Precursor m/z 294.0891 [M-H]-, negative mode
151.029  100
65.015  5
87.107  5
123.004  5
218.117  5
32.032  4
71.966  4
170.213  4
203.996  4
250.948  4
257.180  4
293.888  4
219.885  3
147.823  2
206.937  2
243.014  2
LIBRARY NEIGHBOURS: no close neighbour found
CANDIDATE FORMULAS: C13H14FN3O4 (-1.6 ppm), C15H18ClNO3 (-3.9 ppm), C8H17N5O5S (+4.5 ppm), C14H10FN7 (-6.1 ppm), C16H13F4N (-6.9 ppm); 36 CHNOPSFCl formulas within 10 ppm
FORMULA: C15H18ClNO3
FRAGMENTS: 218.117 C13H16NO2-; 151.029 C9H8Cl-
SMILES: O=C(O)CCN(CC)C(=O)C1CC1c1ccccc1Cl
INSTRUMENT: Bruker timsTOF Pro 2
COLLISION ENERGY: 40 eV
CCS: 180.5
